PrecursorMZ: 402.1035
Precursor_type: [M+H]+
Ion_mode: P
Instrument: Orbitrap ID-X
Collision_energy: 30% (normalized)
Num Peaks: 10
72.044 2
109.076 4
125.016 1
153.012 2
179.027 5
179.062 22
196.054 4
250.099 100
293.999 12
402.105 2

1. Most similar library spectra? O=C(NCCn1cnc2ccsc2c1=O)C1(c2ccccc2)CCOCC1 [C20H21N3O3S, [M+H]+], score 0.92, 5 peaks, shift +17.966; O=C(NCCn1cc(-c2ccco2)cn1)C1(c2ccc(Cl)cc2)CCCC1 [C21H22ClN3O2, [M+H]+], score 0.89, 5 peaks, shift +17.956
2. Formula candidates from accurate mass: C20H20ClN3O2S (-0.6 ppm), C17H24Cl2F3NS (+0.9 ppm), C13H11F4N9O2 (-2.4 ppm), C10H21ClN7O6P (-4.3 ppm), C12H24ClF3NO6P (-4.9 ppm); 92 CHNOPSFCl formulas within 5 ppm
3. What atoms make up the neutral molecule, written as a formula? C20H20ClN3O2S
4. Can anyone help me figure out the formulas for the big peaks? 250.099 C14H17ClNO+, 196.054 C8H10N3OS+, 179.062 C11H12Cl+, 179.027 C8H7N2OS+
5. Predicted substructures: amide, benzene ring, thiophene, pyrimidine, aryl chloride
6. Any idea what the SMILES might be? O=C(NCCn1cnc2ccsc2c1=O)C1(c2ccc(Cl)cc2)CCCC1
